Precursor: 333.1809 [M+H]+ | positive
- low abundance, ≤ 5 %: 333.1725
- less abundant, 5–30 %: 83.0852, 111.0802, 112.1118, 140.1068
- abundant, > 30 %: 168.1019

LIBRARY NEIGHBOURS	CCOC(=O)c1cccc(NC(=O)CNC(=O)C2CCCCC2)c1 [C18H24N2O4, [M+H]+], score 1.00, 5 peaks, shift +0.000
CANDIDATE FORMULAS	C18H24N2O4 (0.0 ppm), C18H30ClFS (-1.4 ppm), C11H24N8O2S (-2.0 ppm), C14H28F3O3P (+2.4 ppm); 19 CHNOPSFCl formulas within 5 ppm
FORMULA	C18H24N2O4
FRAGMENTS	168.1019 C9H14NO2+; 140.1068 C8H14NO+; 112.1118 C7H14N+
SMILES	COC(=O)c1ccc(NC(=O)CNC(=O)C2CCCCC2)c(C)c1
INSTRUMENT	Orbitrap ID-X
COLLISION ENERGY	20% (normalized)
